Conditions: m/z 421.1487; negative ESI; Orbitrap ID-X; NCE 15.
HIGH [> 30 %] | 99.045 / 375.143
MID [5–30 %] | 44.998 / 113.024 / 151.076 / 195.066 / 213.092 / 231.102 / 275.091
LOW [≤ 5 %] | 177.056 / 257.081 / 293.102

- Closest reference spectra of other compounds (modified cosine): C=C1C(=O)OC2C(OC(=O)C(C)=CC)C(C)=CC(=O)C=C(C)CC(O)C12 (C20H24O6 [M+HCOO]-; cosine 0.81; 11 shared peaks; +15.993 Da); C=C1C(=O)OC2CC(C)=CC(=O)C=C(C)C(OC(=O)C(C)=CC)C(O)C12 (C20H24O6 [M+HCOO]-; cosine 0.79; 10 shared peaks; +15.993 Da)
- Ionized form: [M+HCOO]-
- Mass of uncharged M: 376.1522
- Formulas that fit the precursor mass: C10H26Cl2N8O3 (0.0 ppm), C17H16N10O (-1.0 ppm), C16H26ClFN4OS (+1.4 ppm), C12H25FN2O10 (+3.1 ppm), C20H24O7 (-4.5 ppm); 51 CHNOPSFCl formulas within 5 ppm
- Candidate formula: C20H24O7
- Double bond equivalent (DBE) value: 9
- Assign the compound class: Fatty acid esters
- What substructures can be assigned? ester, lactone, ketone, alcohol, epoxide
- 2D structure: C=C1C(=O)CC2OC2(C)CC2OC(=O)C(=C)C2C(O)C1OC(=O)C(C)=CC
